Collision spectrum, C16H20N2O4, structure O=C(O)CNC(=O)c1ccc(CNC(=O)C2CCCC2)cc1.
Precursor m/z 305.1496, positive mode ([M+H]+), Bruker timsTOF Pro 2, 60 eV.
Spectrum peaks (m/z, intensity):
69.070[41]
89.039[70]
90.046[65]
91.054[88]
105.033[26]
118.042[83]
118.066[100]
120.081[78]
Ion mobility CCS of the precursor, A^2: 185.6
